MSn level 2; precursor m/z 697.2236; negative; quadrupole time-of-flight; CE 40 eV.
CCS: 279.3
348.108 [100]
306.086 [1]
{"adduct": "[2M-H]-", "formula": "C16H14F3N5O"}
